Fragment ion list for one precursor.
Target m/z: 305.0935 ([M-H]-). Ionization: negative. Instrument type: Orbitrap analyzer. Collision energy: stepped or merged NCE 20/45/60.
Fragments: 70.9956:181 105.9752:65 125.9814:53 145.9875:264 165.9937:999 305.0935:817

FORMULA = C13H17F3N2OS
SMILES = CCC1(CNC(=O)Cc2nc(C(F)(F)F)cs2)CCC1
